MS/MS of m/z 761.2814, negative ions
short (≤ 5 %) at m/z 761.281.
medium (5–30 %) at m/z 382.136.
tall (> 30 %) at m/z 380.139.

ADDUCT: [2M-H]-
FORMULA: C18H24ClN3O4
FRAGMENTS: 380.139 C18H23ClN3O4-
RDBE: 8
INSTRUMENT: Bruker timsTOF Pro 2
COLLISION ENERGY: 20 eV
CCS: 279.1
